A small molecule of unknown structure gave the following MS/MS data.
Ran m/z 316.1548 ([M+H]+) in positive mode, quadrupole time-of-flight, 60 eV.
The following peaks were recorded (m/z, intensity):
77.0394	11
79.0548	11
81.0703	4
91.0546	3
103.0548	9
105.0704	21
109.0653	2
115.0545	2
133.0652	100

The [M+H]+ assignment implies a neutral mass of 316.1548 - 1.0073 = 315.1475 Da.
Mass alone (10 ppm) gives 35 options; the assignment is C18H21NO4, error +1.5 ppm, RDBE 9.
Candidate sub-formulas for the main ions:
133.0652 C9H9O+, loss of C9H13NO3
105.0704 C8H9+, loss of C10H13NO4
103.0548 C8H7+, loss of C10H15NO4
81.0703 C6H9+, loss of C12H13NO4
79.0548 C6H7+, loss of C12H15NO4
77.0394 C6H5+, loss of C12H17NO4; phenyl
Pieces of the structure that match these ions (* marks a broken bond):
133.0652 *Cc1ccc2c(c1)CCO2
Matched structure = 6-[2-(2,3-dihydro-1-benzofuran-5-yl)acetyl]-6-azaspiro[2.5]octane-1-carboxylic acid, C18H21NO4, O=C(O)C1CC12CCN(C(=O)Cc1ccc3c(c1)CCO3)CC2
